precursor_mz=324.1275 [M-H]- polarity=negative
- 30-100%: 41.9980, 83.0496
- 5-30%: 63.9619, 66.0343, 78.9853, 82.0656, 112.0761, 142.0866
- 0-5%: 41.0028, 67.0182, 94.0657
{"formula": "C16H23NO4S", "rdbe": "6", "smiles": "Cc1ccc(CNC(=O)C2(C(C)C)COC2)cc1S(C)(=O)=O", "instrument": "Orbitrap ID-X", "collision_energy": "60% (normalized)"}
